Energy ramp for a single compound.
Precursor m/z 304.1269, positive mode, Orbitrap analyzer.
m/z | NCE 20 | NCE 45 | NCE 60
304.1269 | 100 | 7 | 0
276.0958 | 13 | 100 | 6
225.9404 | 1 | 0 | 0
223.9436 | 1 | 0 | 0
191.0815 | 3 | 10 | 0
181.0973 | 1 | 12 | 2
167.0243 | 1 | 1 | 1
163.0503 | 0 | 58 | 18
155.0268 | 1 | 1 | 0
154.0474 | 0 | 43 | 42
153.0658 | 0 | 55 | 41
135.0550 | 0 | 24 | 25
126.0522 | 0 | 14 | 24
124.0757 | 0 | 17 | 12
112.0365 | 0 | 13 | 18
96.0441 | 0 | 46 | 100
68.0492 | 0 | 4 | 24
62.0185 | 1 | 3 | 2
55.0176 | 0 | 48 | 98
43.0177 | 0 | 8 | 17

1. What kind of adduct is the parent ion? [M+H]+
2. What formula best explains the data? C13H16F3N3O2
3. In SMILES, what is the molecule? CN(CC(F)(F)F)C(=O)Cn1cnc(C2CCC2)cc1=O
